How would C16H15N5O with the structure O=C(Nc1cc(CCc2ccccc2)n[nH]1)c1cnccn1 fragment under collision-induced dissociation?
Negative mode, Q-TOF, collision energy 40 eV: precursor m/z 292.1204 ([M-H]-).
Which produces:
>30%: 212.0835,121.0278
5-30%: 201.0647,172.0512
<5%: 108.0197
Collision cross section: 178.0
